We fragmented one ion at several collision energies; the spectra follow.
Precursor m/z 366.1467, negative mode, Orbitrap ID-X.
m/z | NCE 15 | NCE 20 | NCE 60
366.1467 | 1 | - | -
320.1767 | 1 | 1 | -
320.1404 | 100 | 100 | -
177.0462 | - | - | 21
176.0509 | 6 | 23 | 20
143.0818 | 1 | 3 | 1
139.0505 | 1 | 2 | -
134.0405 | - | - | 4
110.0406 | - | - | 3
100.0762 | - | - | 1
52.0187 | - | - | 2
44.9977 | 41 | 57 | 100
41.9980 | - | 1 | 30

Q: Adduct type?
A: [M+HCOO]-
Q: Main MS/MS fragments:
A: 320.1404 C16H19FN3O3-; 41.9980 CNO-
Q: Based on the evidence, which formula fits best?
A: C16H20FN3O3
Q: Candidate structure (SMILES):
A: O=C(NC1CC(=O)N(c2cccc(F)c2)C1)N1CCC(O)CC1
